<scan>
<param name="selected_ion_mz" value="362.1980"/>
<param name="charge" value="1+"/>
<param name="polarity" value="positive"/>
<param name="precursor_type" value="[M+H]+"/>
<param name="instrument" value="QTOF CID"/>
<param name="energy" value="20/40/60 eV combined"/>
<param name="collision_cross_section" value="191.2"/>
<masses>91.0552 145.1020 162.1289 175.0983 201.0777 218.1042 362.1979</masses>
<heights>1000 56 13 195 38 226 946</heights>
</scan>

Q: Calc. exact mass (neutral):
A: 361.1903
Q: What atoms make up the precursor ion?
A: C21H24N5O+
Q: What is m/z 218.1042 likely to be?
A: C10H12N5O+
Q: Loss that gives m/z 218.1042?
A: C11H12
Q: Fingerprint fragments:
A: 91.0552 = benzyl/tropylium
Q: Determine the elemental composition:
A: C21H23N5O
Q: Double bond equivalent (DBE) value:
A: 13
Q: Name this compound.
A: 1-(1-benzyl-1H-1,2,4-triazol-3-yl)-3-[(1-phenylcyclobutyl)methyl]urea
Q: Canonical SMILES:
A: O=C(NCC1(c2ccccc2)CCC1)Nc1ncn(Cc2ccccc2)n1
